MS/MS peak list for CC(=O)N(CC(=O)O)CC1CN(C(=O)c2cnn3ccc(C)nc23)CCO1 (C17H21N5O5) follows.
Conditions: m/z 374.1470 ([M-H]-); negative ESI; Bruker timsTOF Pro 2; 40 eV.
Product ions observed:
over 30%: 132.057 [C7H6N3-], 176.047. 5 to 30%: 173.093 [C7H13N2O3-], 332.139 [C15H18N5O4-], 72.046 [C3H6NO-], 158.035 [C8H4N3O-]. up to 5%: 219.088 [C10H11N4O2-], 115.032 [C7H3N2-], 114.056 [C5H8NO2-], 330.156 [C16H20N5O3-], 104.051.
CCS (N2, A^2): 180.6
